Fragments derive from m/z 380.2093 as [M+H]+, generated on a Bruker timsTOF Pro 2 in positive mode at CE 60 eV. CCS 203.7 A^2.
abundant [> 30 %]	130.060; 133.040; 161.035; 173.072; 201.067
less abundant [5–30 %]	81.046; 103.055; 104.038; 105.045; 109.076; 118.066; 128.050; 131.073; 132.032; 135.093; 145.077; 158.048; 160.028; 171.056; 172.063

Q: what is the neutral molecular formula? C21H25N5O2
Assign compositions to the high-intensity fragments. 201.067 C11H9N2O2+; 173.072 C10H9N2O+; 161.035 C8H5N2O2+
Unsaturation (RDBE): 12
State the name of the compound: 1-cyclopropyl-5-[4-(1-ethyl-1H-pyrazol-5-yl)piperidine-1-carbonyl]-2,3-dihydro-1H-1,3-benzodiazol-2-one
Which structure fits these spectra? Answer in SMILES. CCn1nccc1C1CCN(C(=O)c2ccc3c(c2)[nH]c(=O)n3C2CC2)CC1
